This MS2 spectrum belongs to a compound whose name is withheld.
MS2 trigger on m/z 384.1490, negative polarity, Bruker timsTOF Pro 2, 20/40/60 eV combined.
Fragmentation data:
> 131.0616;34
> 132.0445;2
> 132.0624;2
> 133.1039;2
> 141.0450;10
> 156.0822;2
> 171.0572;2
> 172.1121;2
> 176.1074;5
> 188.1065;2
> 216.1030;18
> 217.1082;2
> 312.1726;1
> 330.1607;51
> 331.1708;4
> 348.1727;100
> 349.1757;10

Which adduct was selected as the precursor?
[M+Cl]-
Q: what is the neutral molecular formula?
C21H23N3O2
Which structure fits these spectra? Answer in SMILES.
CC(C)(C)c1ccc(C(=O)NCC(=O)Nc2ccccc2CC#N)cc1
